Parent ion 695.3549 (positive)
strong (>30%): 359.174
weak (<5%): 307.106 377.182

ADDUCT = [2M+Na]+
FORMULA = C21H24N2O2
INSTRUMENT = Bruker timsTOF Pro 2
COLLISION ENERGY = 20 eV
CCS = 254.7
